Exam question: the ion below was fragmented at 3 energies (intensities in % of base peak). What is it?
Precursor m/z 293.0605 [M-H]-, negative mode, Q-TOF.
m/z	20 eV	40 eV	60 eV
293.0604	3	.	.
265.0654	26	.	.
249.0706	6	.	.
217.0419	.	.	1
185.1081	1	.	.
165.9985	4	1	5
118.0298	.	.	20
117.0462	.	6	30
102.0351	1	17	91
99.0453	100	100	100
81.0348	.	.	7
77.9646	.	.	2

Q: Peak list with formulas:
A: 265.0654 C12H13N2O3S-, 102.0351 C7H4N-, 99.0453 C5H7O2-
Q: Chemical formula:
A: C13H14N2O4S
Q: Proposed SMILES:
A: CC1(C)CN(S(=O)(=O)c2ccccc2C#N)C1C(=O)O
